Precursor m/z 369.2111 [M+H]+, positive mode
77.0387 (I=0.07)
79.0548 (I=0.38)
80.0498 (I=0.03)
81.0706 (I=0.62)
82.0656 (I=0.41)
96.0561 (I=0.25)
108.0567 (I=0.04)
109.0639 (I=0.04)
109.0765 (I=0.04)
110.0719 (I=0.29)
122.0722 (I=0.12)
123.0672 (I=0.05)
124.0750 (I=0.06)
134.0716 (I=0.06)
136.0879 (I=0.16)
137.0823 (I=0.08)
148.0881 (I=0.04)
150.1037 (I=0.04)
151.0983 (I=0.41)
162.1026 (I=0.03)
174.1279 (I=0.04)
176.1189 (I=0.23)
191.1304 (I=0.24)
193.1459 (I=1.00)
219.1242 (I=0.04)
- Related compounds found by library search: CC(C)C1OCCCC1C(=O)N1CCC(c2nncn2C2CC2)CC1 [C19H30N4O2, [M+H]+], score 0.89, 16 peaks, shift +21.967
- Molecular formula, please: C18H26F2N4O2
- Which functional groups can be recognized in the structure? amide; piperidine
- SMILES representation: O=C(C1CCC(OC(F)F)CC1)N1CCC(c2nncn2C2CC2)CC1
- MS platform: Bruker timsTOF Pro 2
- Collision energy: 60 eV
- Collision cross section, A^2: 190.2
